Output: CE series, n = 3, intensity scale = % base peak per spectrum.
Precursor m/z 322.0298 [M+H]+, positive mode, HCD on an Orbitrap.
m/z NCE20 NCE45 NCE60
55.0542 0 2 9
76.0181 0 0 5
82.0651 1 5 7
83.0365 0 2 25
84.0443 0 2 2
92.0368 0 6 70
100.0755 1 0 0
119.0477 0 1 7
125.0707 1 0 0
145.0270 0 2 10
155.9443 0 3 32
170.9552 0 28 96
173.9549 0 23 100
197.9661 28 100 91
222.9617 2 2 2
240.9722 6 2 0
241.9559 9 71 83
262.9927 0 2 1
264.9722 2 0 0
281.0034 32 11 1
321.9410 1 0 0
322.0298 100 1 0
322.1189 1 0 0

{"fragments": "281.0034 C10H10BrN4O+; 197.9661 C6H5BrN3+; 92.0368 C5H4N2+; 83.0365 C4H5NO+", "formula": "C12H12BrN5O", "smiles": "CCC(CC#N)NC(=O)c1nnc2ccc(Br)cn12"}
